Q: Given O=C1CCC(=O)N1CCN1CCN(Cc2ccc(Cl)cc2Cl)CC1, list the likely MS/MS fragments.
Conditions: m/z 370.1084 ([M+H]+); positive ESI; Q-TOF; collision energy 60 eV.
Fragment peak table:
{"mass_to_charge": [84.069,89.039,99.000,99.092,123.000,124.008,126.056,158.977], "y": [5.0,2.8,2.1,18.9,12.3,5.0,6.4,100.0]}
Ion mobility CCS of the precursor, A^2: 188.9
